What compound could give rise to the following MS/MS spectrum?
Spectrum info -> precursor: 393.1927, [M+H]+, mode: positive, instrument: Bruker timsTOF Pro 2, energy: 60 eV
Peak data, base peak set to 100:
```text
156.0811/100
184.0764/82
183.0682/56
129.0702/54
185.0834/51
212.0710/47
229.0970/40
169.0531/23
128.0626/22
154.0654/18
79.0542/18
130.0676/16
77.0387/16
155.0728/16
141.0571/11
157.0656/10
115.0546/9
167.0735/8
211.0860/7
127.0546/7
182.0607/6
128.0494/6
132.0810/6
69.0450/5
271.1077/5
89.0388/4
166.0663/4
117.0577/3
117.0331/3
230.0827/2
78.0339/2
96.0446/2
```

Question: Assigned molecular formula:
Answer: C22H24N4O3
Question: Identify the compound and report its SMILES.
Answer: Cc1ccc(C(=O)NC2CC(Cn3cccn3)CC2O)cc1Oc1ccncc1
Question: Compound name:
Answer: rac-N-[(1R,2R)-2-hydroxy-4-[(1H-pyrazol-1-yl)methyl]cyclopentyl]-4-methyl-3-(pyridin-4-yloxy)benzamide
